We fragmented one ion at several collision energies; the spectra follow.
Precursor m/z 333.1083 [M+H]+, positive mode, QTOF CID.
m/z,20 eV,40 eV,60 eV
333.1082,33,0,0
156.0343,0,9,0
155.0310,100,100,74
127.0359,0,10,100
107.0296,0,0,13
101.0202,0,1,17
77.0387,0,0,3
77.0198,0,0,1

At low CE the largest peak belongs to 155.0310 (C8H5F2O+); by high CE, 127.0359 (C7H5F2+) is largest.
1. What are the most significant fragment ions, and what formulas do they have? 155.0310 C8H5F2O+, 127.0359 C7H5F2+, 107.0296 C7H4F+
2. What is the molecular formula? C14H18F2N2O3S
3. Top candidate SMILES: c1c(C)c(F)cc(F)c1C(=O)N1CCN(S(C)(=O)=O)C(C)C1
